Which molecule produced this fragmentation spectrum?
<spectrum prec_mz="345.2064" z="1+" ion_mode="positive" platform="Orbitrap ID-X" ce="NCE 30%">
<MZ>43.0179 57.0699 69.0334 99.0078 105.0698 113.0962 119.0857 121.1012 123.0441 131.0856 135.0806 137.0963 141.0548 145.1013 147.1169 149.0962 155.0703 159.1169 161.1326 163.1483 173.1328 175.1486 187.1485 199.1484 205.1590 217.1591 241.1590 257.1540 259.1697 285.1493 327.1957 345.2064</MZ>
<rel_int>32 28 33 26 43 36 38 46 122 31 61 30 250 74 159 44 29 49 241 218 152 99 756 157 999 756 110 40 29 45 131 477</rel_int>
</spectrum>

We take [M+H]+, so the intact neutral weighs 345.2064 - 1.0073 = 344.1991 Da.
18 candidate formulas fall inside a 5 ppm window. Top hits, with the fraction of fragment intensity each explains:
C21H28O4 +1.1 ppm, 100%
C19H30F2OS +1.7 ppm, 91%
C15H29N4O3P +4.1 ppm, 94%
C21H28O4 explains the most fragment signal, so it is taken as the formula (+1.1 ppm, 8 rings plus double bonds).
Assigned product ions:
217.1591 C15H21O+, loss of C6H8O3
205.1590 C14H21O+, loss of C7H8O3
187.1485 C14H19+, loss of C7H10O4
163.1483 C12H19+, loss of C9H10O4
161.1326 C12H17+, loss of C9H12O4
147.1169 C11H15+, loss of C10H14O4
141.0548 C7H9O3+, loss of C14H20O
Explained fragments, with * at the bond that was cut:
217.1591 *CC1C(*)(C)CCC2C(C)(C)C=CC(=O)C21C
205.1590 *C1C(*)(C)CCC2C(C)(C)C=CC(=O)C21C
141.0548 *CC1=C(O*)OC(C)CC1=O
Predicted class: Naphthopyrans
Record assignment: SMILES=CC1(C)C=CC(=O)C2(C)C1CCC1(C)OC3=C(CC12)C(=O)CC(C)O3; formula=C21H28O4
